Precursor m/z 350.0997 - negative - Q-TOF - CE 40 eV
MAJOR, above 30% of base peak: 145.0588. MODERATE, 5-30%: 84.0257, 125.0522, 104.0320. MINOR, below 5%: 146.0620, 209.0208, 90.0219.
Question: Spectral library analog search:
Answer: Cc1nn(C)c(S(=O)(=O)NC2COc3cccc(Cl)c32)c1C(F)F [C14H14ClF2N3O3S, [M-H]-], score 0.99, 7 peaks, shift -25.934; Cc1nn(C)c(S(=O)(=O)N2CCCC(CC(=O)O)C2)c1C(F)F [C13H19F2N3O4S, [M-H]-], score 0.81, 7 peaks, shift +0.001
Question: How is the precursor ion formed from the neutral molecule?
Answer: [M-H]-
Question: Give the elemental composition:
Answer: C13H19F2N3O4S
Question: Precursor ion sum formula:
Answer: C13H18F2N3O4S-
Question: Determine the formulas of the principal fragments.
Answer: 209.0208 C6H7F2N2O2S-; 145.0588 C6H7F2N2-; 125.0522 C6H6FN2-
Question: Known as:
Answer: 1-{[4-(difluoromethyl)-1,3-dimethyl-1H-pyrazol-5-yl]sulfonyl}-3-methylpiperidine-2-carboxylic acid
Question: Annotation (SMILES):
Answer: Cc1nn(C)c(S(=O)(=O)N2CCCC(C)C2C(=O)O)c1C(F)F
